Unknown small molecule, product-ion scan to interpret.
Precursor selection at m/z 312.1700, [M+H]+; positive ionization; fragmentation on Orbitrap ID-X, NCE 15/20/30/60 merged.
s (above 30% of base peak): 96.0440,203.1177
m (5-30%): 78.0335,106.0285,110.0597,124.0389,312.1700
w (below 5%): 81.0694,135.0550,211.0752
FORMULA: C18H21N3O2
GROUPS: amide; pyridine; piperidine
SMILES: Cc1cc(OCC2CCN(C(=O)c3ccccn3)CC2)ccn1
